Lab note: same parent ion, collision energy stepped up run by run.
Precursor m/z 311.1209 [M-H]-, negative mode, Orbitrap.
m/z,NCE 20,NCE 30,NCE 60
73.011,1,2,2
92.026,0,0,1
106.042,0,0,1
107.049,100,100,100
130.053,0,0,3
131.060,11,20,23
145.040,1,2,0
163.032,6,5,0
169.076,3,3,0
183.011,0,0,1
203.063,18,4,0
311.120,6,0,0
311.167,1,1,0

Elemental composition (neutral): C18H20N2OS
Structure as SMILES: Cc1cccc(OCCCSCc2nc3ccccc3[nH]2)c1
